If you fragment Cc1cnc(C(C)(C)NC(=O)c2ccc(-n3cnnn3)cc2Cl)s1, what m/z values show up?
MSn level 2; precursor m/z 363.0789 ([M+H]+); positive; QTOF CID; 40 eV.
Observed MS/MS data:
73.0115	68
123.9955	34	C6H3ClN+
140.0537	999	C7H10NS+
179.0033	51
